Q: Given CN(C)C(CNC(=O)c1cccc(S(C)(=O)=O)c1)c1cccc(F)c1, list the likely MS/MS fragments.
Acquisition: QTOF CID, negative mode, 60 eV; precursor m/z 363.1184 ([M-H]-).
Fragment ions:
above 30% of base peak: 132.045; 78.986 | 5-30%: 196.007; 196.003; 102.034; 92.028; 63.963 | below 5%: 148.041; 148.038; 140.000; 134.042; 130.029; 77.039; 75.024
Collision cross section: 190.4
